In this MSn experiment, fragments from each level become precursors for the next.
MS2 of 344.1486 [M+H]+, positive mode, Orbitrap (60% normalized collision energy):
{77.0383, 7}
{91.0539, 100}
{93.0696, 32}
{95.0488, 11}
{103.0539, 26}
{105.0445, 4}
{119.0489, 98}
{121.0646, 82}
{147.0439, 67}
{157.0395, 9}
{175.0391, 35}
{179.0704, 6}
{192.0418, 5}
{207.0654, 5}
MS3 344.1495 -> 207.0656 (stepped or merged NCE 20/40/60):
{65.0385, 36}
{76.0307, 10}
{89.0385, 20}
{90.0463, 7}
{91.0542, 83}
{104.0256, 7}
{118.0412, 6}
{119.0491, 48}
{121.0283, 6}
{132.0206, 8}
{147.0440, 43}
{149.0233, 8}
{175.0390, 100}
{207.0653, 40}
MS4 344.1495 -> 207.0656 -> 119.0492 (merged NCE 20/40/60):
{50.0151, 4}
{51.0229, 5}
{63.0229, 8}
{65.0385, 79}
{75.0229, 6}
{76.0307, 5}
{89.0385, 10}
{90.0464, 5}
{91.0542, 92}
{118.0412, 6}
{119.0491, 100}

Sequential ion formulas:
C19H22NO5+ -(C8H11NO)-> C11H11O4+ -(C3H4O3)-> C8H7O+
Formula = C19H21NO5
Class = Phenylpropanoids and polyketides > Cinnamic acids and derivatives
Smiles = N(CCc1ccc(O)cc1)C(=O)C=Cc1cc(OC)c(O)c(OC)c1
Name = N-Trans-Sinapoyltyramine
Reported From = Raphanus sativus, Lindera glauca
